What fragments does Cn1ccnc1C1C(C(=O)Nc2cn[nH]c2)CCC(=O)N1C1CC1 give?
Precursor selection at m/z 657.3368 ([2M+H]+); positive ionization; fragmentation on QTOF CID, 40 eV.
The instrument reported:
intense [>30%]: 329.1727 [C16H21N6O2+]
moderate [5-30%]: 220.1442 [C12H18N3O+], 246.1247 [C13H16N3O2+], 272.1132 [C13H14N5O2+]
faint [<5%]: 83.0613 [C4H7N2+]
